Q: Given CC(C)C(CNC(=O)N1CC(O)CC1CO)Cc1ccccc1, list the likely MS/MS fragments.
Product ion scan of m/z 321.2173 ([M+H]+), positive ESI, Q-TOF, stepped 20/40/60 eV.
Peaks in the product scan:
80.050 3% = C5H6N+
82.066 13% = C5H8N+
91.055 7% = C7H7+
100.076 30% = C5H10NO+
105.070 3% = C8H9+
118.087 100% = C5H12NO2+
144.066 2% = C6H10NO3+
178.160 5% = C12H20N+
321.218 35% = C18H29N2O3+
Collision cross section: 177.4
